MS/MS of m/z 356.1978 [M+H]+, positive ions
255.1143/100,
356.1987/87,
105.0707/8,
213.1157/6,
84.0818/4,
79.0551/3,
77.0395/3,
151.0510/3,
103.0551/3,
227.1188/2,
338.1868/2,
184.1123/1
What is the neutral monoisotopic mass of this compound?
355.1896
What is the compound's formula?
C20H25N3O3
Identify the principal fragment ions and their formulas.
255.1143 C15H15N2O2+; 213.1157 C14H15NO+; 105.0707 C8H9+
Structure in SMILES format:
Cc1cccc(Oc2cc(CNC(=O)N3CCC(C)(O)C3)ccn2)c1C
MS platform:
Bruker timsTOF Pro 2
CE:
stepped 20/40/60 eV
Collision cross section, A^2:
188.2
